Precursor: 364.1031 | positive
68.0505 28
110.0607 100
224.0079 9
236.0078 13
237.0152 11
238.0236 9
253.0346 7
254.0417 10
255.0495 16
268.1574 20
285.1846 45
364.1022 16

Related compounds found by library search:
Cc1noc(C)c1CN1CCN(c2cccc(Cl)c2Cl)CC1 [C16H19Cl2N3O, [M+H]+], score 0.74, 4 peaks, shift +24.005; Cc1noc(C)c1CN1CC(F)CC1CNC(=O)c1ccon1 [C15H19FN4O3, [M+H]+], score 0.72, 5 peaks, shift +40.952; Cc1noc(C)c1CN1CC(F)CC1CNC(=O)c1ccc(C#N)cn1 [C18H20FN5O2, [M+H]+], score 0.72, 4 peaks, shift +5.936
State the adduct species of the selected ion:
[M+H]+
Neutral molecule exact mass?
363.0946
Determine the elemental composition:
C17H22BrN3O
Exercise: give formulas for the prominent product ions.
285.1846 C17H23N3O+; 268.1574 C17H20N2O+; 255.0495 C11H16BrN2+; 254.0417 C11H15BrN2+; 237.0152 C11H12BrN+; 236.0078 C11H11BrN+; 110.0607 C6H8NO+; 68.0505 C4H6N+
Assigned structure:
C1CC(CNCc2c(C)noc2C)CN1c1ccc(Br)cc1
Which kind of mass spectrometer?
Bruker timsTOF Pro 2
Collision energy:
20/40/60 eV combined
CCS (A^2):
176.6
